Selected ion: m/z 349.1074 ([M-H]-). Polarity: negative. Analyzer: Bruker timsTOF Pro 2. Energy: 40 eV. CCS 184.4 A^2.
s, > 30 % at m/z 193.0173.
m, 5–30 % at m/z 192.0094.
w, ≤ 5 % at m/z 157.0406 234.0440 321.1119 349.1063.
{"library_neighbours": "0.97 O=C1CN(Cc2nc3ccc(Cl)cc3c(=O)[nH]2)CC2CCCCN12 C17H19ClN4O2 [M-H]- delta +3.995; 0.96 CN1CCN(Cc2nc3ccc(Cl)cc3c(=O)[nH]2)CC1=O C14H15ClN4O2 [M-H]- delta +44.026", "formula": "C16H19ClN4O3", "precursor_ion": "C16H18ClN4O3-", "smiles": "COCCN1CCN(Cc2nc3ccc(Cl)cc3c(=O)[nH]2)CC1=O", "name": "6-chloro-2-{[4-(2-methoxyethyl)-3-oxopiperazin-1-yl]methyl}-3,4-dihydroquinazolin-4-one"}
